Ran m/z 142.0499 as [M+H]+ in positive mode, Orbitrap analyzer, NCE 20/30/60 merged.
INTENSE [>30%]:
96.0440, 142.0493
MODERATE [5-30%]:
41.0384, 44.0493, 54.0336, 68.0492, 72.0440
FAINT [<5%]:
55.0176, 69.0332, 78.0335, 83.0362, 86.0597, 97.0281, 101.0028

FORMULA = C6H7NO3
NAME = 3-(1,3-oxazol-5-yl)propanoic acid
SMILES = O=C(O)CCc1cnco1
